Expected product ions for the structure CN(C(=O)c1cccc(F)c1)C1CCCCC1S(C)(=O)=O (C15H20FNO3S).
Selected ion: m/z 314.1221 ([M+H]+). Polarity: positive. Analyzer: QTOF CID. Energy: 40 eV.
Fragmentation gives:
strong (>30%): 95.029 [C6H4F+]
medium (5-30%): 112.039 129.071
weak (<5%): 284.996
Collision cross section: 243.8
